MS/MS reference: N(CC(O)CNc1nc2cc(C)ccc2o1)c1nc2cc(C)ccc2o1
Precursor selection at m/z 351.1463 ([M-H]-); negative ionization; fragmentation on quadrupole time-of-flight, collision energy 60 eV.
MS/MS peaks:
    107.0374(3)
    107.0503(5)
    121.0531(18)
    122.0618(83)
    131.0370(7)
    132.0458(26) (C8H6NO-)
    145.0407(20) (C8H5N2O-)
    146.0485(95) (C8H6N2O-)
    147.0562(100) (C8H7N2O-)
    148.0405(40)
